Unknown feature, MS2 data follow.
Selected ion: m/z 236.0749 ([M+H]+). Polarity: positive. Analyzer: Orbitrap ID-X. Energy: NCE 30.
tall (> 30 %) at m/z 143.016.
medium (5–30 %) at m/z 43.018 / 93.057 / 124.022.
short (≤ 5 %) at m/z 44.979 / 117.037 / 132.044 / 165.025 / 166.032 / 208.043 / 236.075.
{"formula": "C12H13NO2S", "groups": "amide; thioether; benzene ring", "name": "Carboxin", "smiles": "O1CCSC(C(=O)Nc2ccccc2)=C1C"}
